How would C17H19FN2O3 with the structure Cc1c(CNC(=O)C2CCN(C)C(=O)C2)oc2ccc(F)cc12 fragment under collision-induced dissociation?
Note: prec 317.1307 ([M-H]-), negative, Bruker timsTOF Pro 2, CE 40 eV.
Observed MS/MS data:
# high (above 30% of base peak)
151.057 [C9H8FO-], 155.083
# mid (5-30%)
121.047 [C8H6F-], 149.041 [C9H6FO-], 178.067
# low (below 5%)
96.010, 101.040 [C8H5-], 112.078 [C6H10NO-], 137.072 [C7H9N2O-], 138.056 [C7H8NO2-], 179.084, 179.086
Collision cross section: 179.1
